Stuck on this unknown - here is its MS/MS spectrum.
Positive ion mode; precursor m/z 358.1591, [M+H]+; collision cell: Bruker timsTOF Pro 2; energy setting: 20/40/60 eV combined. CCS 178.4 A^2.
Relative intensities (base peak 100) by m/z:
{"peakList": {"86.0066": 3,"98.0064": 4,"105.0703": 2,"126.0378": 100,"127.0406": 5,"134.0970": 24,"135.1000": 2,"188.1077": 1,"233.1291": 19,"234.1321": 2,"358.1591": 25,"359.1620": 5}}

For [M+H]+ the neutral molecule weighs 358.1591 - 1.0073 = 357.1518.
Note: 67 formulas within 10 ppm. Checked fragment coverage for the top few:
C19H23N3O2S +2.0 ppm, 97%
C16H21F2N3O4 +5.1 ppm, 97%
C11H19F4N7O2 -5.1 ppm, 97%
Explained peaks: C19H23N3O2S ties C16H21F2N3O4. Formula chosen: C19H23N3O2S (+2.0 ppm, RDBE 10).
Explaining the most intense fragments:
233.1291 C13H17N2O2+, loss of C6H7NS
134.0970 C9H12N+, loss of C10H12N2O2S
126.0378 C6H8NS+, loss of C13H16N2O2
86.0066 C3H4NS+, loss of C16H20N2O2
Rough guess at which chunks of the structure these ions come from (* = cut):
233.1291 *NC(=O)C1CC(=O)N(c2cccc(C)c2C)C1
134.0970 *CN(*)c1cccc(C)c1C
126.0378 *C(C)(C)c1nccs1
86.0066 *c1nccs1
Match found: C19H23N3O2S / Cc1cccc(N2CC(C(=O)NC(C)(C)c3nccs3)CC2=O)c1C
Chiral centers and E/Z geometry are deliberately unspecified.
